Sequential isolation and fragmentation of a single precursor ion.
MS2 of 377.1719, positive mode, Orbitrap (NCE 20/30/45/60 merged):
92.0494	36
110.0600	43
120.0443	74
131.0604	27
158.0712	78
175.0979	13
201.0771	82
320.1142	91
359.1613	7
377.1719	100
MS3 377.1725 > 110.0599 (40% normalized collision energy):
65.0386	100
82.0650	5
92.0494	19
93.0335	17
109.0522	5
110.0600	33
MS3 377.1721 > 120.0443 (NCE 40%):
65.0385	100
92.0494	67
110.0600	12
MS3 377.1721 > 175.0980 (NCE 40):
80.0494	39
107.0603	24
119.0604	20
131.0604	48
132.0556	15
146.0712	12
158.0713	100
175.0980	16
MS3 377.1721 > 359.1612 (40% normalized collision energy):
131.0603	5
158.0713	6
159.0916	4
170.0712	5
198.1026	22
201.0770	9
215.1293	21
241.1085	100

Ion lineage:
C20H21N6O2+ -(C13H15N5O)-> C7H6NO+
C20H21N6O2+ -(C11H10N2O2)-> C9H11N4+
C20H21N6O2+ -(H2O)-> C20H19N6O+
adduct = [M+H]+
formula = C20H20N6O2
smiles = c1(-n2ccnc2)ncccc1CNC(=O)Nc1cccc(C(=O)NC2CC2)c1
